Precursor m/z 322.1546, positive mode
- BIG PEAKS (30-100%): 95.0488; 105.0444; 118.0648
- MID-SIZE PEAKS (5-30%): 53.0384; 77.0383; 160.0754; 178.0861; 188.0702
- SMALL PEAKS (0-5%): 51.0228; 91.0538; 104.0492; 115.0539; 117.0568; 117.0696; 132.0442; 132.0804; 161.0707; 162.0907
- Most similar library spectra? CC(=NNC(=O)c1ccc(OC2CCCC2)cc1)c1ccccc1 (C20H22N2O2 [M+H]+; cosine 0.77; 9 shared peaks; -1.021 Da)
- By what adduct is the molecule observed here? [M+H]+
- Which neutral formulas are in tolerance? C11H20F5N3O2 (-0.8 ppm), C19H19N3O2 (-1.3 ppm), C10H21FN7O2P (-1.6 ppm), C12H19N9S (-3.4 ppm); 17 CHNOPSFCl formulas within 5 ppm
- Which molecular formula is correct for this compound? C19H19N3O2
- What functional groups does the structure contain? amide; lactam; benzene ring
- Tentative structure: CC(=NNC(=O)c1cccc(N2CCCC2=O)c1)c1ccccc1
- MS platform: Orbitrap ID-X
- Energy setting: 60% (normalized)
